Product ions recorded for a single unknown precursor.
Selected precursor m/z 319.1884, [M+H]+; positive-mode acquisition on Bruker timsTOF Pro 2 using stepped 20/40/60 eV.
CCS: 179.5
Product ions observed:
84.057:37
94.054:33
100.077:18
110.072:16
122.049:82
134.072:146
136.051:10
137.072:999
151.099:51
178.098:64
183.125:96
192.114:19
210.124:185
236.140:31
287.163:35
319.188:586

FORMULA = C15H22N6O2
SMILES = COC1CC(c2nc(C)n[nH]2)N(C(=O)c2cc(C(C)C)[nH]n2)C1
